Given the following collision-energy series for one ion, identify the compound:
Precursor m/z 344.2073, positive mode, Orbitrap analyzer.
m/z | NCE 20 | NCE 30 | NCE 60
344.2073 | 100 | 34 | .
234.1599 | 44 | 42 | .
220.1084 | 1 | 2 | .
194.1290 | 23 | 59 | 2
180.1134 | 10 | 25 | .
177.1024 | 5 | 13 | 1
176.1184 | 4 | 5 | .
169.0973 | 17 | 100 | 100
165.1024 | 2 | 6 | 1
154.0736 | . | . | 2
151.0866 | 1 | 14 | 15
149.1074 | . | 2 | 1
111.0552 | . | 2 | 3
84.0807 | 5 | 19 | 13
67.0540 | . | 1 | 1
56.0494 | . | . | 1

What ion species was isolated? [M+H]+. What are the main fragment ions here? 234.1599 C13H20N3O+; 194.1290 C10H16N3O+; 180.1134 C9H14N3O+; 177.1024 C10H13N2O+; 151.0866 C8H11N2O+; 84.0807 C5H10N+. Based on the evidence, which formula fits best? C18H25N5O2. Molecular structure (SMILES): Cc1ccc(OCC2CCN(C(=O)c3cc(C(C)(C)C)[nH]n3)C2)nn1.
